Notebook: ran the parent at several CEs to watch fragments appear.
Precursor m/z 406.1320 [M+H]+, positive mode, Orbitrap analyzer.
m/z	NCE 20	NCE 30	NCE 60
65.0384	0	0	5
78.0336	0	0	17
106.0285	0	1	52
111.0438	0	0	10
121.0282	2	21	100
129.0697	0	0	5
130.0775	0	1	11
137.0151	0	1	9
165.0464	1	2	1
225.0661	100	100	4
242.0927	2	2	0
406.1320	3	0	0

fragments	225.0661 C13H9N2O2+; 130.0775 C10H10+; 106.0285 C6H4NO+; 78.0336 C5H4N+
formula	C23H20ClN3O2
smiles	c1cnccc1C(=O)Nc1ccc(C(=O)NCC2(c3ccc(Cl)cc3)CC2)cc1
